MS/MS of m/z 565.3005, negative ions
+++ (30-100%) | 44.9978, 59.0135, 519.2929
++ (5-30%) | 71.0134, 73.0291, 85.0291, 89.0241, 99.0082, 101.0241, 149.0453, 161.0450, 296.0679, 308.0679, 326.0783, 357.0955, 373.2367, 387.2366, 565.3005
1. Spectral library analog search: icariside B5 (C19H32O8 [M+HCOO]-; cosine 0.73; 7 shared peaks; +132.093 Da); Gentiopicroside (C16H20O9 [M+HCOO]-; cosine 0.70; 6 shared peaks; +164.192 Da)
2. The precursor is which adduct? [M+HCOO]-
3. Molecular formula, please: C29H44O8
4. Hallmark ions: 59.0135 = acetate or sugar cross-ring ion
5. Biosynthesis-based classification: Terpenoids; Steroids; Cardenolides
6. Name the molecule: Evomonoside
7. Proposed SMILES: CC1OC(OC2CCC3(C)C(CCC4C3CCC3(C)C(C5=CC(=O)OC5)CCC43O)C2)C(O)C(O)C1O
8. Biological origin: Erysimum marshallii, Thevetia peruviana, Thevetia ahouai
9. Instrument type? Orbitrap ID-X
10. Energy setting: stepped or merged NCE 20/30/60
